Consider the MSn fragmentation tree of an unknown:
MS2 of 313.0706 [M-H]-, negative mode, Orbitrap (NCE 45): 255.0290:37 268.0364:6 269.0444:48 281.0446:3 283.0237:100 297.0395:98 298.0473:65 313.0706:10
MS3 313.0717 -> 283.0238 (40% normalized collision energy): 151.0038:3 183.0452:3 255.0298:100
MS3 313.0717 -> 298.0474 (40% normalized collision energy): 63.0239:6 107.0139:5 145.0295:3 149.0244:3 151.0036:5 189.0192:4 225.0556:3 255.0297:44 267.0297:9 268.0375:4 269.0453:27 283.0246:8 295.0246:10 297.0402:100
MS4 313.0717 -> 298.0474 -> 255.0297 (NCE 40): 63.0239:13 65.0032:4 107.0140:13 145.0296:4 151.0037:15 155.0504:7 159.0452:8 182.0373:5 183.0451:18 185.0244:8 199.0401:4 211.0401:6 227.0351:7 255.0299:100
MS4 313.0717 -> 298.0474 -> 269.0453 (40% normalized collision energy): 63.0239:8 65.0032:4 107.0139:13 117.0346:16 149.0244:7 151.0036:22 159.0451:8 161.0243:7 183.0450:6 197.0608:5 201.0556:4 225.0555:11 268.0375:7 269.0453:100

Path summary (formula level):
C17H13O6- -(C2H6)-> C15H7O6-
C17H13O6- -(CH3)-> C16H10O6- -(C2H3O)-> C14H7O5-
C17H13O6- -(CH3)-> C16H10O6- -(CHO)-> C15H9O5-
FORMULA: C17H14O6
NP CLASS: Shikimates and Phenylpropanoids / Flavonoids
SMILES: O(C)c1cc(O)c2c(=O)cc(-c3ccc(O)c(OC)c3)oc2c1
NAME: Velutin
REPORTED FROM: Lethedon tannensis, Artemisia gmelinii, Vernonanthura nudiflora, among others
